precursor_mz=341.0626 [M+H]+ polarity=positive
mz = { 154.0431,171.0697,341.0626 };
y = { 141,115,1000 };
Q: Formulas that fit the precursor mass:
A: C20H6F2N4 (-2.1 ppm), C14H14ClFN4OS (-2.2 ppm), C10H16ClF3O7 (+4.9 ppm); 60 CHNOPSFCl formulas within 5 ppm
Q: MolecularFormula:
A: C14H14ClFN4OS
Q: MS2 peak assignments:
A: 171.0697 C6H11N4S+
Q: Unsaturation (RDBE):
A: 9
Q: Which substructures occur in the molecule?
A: amide; benzene ring; aryl fluoride; aryl chloride
Q: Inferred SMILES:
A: Cc1nnc(N2CC(NC(=O)Cc3c(F)cccc3Cl)C2)s1
Q: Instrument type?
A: Orbitrap ID-X
Q: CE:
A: NCE 20
